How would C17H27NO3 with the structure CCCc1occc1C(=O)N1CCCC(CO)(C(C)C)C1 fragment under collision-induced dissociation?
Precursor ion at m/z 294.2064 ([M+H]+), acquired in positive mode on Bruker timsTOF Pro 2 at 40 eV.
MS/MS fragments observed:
strong (>30%): 137.060 [C8H9O2+]
medium (5-30%): 109.029 [C6H5O2+] 91.056 [C7H7+] 81.071 [C6H9+] 109.066 [C7H9O+]
weak (<5%): 79.055 [C6H7+] 119.050 [C8H7O+] 81.035 [C5H5O+] 95.050 [C6H7O+]
Ion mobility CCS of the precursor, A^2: 169.4
